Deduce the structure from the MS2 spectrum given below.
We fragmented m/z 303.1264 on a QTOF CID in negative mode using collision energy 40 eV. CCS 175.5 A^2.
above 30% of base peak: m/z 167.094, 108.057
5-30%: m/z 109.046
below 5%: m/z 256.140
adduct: [M-H]-
formula: C15H17FN4O2
smiles: O=C(Cc1ccccc1F)NCC1CCC(c2ncn[nH]2)O1
